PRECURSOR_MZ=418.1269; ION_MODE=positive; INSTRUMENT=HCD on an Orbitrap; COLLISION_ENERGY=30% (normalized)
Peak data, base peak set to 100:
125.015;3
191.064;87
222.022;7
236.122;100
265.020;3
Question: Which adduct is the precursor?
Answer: [M+H]+
Question: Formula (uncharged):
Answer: C20H23N3O3S2
Question: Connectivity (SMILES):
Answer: CN(C)CCCN(C(=O)CS(=O)(=O)c1ccccc1)c1nc2ccccc2s1
